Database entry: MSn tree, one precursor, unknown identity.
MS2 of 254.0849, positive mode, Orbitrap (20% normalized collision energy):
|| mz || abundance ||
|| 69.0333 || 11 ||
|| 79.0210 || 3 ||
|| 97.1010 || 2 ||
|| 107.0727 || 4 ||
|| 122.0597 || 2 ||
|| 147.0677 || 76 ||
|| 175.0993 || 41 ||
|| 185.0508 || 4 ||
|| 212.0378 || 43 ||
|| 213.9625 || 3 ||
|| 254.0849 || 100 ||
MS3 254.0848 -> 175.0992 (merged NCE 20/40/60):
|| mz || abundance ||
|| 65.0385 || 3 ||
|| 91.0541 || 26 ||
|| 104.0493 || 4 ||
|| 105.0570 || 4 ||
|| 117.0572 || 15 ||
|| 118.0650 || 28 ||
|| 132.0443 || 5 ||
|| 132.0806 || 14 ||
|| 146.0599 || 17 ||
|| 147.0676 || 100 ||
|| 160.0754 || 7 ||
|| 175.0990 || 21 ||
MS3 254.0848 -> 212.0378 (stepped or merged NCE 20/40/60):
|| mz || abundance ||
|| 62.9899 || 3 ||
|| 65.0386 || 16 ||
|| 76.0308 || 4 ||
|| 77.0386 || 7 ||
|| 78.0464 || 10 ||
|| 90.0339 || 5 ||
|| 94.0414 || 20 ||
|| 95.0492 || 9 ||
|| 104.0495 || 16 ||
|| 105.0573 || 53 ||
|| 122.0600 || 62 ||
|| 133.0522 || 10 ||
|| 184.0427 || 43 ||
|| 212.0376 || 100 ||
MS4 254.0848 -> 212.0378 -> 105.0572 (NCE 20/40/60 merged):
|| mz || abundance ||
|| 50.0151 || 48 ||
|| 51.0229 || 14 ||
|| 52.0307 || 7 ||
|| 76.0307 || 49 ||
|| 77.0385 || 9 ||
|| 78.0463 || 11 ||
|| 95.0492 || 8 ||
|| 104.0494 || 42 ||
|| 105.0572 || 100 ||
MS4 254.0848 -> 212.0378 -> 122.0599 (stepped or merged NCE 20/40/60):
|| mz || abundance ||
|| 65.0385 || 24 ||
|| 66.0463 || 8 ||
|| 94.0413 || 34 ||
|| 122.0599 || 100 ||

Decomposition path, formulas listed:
C12H16NO3S+ -(CH3O2S)-> C11H13NO+
C12H16NO3S+ -(C3H6)-> C9H10NO3S+ -(C2H3O3S)-> C7H7N+
ADDUCT: [M+H]+
FORMULA: C12H15NO3S
SMILES: CN(C(=O)C1CC1)c1ccc(S(C)(=O)=O)cc1
